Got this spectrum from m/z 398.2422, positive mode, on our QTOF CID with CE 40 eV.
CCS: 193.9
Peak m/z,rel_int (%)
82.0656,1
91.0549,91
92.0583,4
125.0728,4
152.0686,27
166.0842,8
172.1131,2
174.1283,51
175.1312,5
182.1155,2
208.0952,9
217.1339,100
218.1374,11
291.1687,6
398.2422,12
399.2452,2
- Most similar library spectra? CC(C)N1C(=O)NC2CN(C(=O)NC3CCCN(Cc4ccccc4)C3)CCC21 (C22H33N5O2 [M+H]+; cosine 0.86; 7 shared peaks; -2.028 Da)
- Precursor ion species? [M+H]+
- Candidate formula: C21H30F3N3O
- Present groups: tertiary amine, urea, benzene ring, piperidine, trifluoromethyl
- Canonical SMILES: CC1(C)CN(C(=O)NC2CCN(Cc3ccccc3)CC2)CCC1C(F)(F)F
- Substance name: N-(1-benzylpiperidin-4-yl)-3,3-dimethyl-4-(trifluoromethyl)piperidine-1-carboxamide
